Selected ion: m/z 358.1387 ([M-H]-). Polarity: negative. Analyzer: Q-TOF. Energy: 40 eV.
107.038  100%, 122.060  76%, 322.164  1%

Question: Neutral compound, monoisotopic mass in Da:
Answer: 359.1457
Question: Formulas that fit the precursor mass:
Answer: C17H24F2NO3P (-0.6 ppm), C16H20F3N3O3 (+0.8 ppm), C9H17F4N9O2 (+5.1 ppm); 71 CHNOPSFCl formulas within 10 ppm
Question: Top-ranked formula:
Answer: C16H20F3N3O3
Question: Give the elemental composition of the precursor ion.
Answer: C16H19F3N3O3-
Question: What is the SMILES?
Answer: C1(NC(=O)Cc2cccc(OC)n2)CCC(C(F)(F)F)N(C(C)=O)C1
